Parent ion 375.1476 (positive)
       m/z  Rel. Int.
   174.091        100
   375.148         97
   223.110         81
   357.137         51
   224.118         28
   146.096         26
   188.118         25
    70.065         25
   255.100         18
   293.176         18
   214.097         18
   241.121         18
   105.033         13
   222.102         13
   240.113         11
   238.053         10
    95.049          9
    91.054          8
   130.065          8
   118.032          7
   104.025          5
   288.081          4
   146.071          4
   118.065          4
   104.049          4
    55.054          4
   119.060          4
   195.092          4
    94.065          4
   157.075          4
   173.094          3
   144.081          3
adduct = [M+H]+
formula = C18H22N4O3S
fragments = 357.137 C18H21N4O2S+; 224.118 C14H14N3+; 214.097 C12H12N3O+; 105.033 C7H5O+; 70.065 C4H8N+
smiles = Cc1c(NC(=O)c2ccc(S(=O)(=O)N3CCCC3)cc2)n[nH]c1C1CC1
instrument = Orbitrap ID-X
collision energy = NCE 20/45/60 merged
